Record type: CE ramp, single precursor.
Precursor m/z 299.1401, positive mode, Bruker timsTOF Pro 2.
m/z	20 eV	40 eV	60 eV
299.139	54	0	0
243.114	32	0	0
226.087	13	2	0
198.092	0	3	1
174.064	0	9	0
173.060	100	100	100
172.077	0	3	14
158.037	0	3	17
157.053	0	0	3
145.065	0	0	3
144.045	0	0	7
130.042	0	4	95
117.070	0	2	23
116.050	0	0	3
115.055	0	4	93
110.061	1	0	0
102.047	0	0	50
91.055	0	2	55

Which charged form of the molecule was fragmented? [M+H]+. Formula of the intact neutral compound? C17H18N2O3. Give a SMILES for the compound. CCc1ccc2occ(C(=O)NCc3cnc(CC)o3)c2c1.
